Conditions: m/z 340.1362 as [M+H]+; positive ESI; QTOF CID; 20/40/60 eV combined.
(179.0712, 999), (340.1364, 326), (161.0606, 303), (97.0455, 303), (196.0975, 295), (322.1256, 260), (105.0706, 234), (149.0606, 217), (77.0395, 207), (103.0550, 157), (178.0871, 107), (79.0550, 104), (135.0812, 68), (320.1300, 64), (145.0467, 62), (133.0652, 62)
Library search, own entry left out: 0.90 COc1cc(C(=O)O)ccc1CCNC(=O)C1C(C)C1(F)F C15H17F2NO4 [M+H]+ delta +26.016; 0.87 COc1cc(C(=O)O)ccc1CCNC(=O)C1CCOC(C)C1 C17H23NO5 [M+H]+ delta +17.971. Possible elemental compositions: C17H19F2NO4 (+2.1 ppm), C8H18F5N7S (+7.3 ppm), C14H23F2NO4S (-7.8 ppm); 53 CHNOPSFCl formulas within 10 ppm. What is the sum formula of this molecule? C17H19F2NO4. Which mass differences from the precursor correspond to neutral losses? H2O (water) to 322.1256, FH (hydrogen fluoride) to 320.1300. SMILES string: COc1cc(C(=O)O)ccc1CCNC(=O)C1CC2(C1)CC2(F)F.
